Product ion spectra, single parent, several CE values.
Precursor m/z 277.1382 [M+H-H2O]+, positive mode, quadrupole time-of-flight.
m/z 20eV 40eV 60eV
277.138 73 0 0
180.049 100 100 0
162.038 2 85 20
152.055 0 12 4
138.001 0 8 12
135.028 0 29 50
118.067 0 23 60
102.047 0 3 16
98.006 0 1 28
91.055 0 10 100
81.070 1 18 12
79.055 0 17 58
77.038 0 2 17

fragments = 180.049 C9H10NOS+; 162.038 C9H8NS+; 152.055 C8H10NS+; 138.001 C6H4NOS+; 135.028 C8H7S+; 98.006 C4H4NS+; 81.070 C6H9+; 79.055 C6H7+
formula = C15H22N2O2S
smiles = OC(CNC(=O)c1scnc1C1CCCC1)C1CCC1
